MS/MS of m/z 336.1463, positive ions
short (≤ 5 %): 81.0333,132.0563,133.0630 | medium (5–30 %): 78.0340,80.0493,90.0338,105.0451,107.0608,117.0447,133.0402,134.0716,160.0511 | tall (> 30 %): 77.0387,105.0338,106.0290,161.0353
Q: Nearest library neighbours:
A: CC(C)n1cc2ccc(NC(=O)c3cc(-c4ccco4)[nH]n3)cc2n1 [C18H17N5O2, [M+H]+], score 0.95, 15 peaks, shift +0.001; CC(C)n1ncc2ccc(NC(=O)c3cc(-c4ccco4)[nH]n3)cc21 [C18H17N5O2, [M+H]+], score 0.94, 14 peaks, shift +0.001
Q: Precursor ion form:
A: [M+H]+
Q: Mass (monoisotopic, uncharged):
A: 335.1382
Q: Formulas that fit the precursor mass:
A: C15H18FN5O3 (-1.0 ppm), C18H17N5O2 (+2.4 ppm), C14H25NO6S (-3.7 ppm); 49 CHNOPSFCl formulas within 10 ppm
Q: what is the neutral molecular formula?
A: C18H17N5O2
Q: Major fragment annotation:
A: 161.0353 C8H5N2O2+; 134.0716 C7H8N3+; 77.0387 C6H5+
Q: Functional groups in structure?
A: amide; benzene ring; furan; pyrazole
Q: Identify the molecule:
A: 5-(furan-2-yl)-N-[1-(propan-2-yl)-1H-indazol-5-yl]-1H-pyrazole-3-carboxamide
Q: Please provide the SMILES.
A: CC(C)n1ncc2cc(NC(=O)c3cc(-c4ccco4)[nH]n3)ccc21
Q: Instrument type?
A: Bruker timsTOF Pro 2
Q: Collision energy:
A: 60 eV
Q: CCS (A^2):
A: 188.0
